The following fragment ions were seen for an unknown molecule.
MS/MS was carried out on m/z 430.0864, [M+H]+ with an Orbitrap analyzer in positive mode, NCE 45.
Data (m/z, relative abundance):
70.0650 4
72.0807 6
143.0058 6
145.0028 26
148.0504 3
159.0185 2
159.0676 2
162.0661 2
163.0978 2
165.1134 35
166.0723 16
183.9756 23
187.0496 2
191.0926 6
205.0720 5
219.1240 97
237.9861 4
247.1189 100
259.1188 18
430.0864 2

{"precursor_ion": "C19H21BrN5O2+", "formula": "C19H20BrN5O2", "rdbe": "12", "smiles": "O=C(Nc1cncnc1N1CCCC1)C1CC(=O)N(c2cccc(Br)c2)C1"}
